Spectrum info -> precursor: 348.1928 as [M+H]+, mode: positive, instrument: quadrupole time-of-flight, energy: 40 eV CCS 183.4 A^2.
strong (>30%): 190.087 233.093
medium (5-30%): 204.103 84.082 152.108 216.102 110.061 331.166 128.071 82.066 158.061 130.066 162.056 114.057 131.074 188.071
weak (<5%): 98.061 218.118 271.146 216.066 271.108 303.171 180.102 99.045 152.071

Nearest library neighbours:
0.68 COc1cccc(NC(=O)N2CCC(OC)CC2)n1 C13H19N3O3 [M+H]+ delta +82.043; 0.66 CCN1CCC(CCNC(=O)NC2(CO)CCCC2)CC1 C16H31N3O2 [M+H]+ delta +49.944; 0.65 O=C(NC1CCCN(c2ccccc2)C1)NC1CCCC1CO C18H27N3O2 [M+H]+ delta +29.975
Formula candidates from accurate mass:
C10H27ClFN7O3 (+2.1 ppm), C18H25N3O4 (+2.9 ppm), C15H29N3O4S (-6.8 ppm); 35 CHNOPSFCl formulas within 10 ppm
Write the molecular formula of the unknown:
C18H25N3O4
Top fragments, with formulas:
331.166 C18H23N2O4+, 233.093 C12H13N2O3+, 216.102 C13H14NO2+, 204.103 C12H14NO2+, 190.087 C11H12NO2+, 152.108 C9H14NO+, 110.061 C6H8NO+, 84.082 C5H10N+
Structure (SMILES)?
COC(=O)c1cccc(NC2CCN(C(=O)C(C)CC(N)=O)CC2)c1
